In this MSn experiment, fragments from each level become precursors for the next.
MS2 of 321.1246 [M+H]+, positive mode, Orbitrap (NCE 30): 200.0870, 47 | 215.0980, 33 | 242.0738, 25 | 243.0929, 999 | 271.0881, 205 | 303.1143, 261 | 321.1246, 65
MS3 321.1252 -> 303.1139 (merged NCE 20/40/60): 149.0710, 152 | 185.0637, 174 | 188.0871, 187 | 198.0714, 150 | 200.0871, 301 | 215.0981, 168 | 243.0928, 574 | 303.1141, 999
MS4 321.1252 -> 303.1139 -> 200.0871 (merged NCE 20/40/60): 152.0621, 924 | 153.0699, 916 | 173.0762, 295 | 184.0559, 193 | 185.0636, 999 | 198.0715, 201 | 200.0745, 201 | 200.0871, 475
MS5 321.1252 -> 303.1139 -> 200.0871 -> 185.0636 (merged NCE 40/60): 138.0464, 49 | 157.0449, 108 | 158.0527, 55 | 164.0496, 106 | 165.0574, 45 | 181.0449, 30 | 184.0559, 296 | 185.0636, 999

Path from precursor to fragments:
C16H18FN2O4+ -(H2O)-> C16H16FN2O3+
Q: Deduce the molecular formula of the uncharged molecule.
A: C16H17FN2O4
Q: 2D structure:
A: C1(C(=O)OC)C(c2cccc(F)c2)c2c([nH][nH]c2=O)CC1(C)O
